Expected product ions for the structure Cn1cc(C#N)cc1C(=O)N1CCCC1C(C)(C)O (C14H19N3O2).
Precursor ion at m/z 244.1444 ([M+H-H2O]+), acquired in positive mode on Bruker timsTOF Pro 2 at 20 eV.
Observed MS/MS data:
m/e	norm. int.	ion
133.0412	100	C7H5N2O+
133.0537	15	C8H7NO+
244.1472	38	C14H18N3O+
CCS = 164.5
